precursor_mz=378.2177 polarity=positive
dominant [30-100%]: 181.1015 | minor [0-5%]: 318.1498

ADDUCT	[M+H]+
CANDIDATE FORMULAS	C23H27N3O2 (+0.3 ppm), C17H33Cl2N5 (-2.3 ppm), C18H28ClN7 (+2.5 ppm), C22H32ClNO2 (-4.6 ppm); 23 CHNOPSFCl formulas within 5 ppm
FORMULA	C23H27N3O2
FRAGMENTS	181.1015 C14H13+
SMILES	c1(CNCCN)ccc(OCc2cccc(-c3ccccc3)c2C)nc1OC
INSTRUMENT	Orbitrap ID-X
COLLISION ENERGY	20% (normalized)
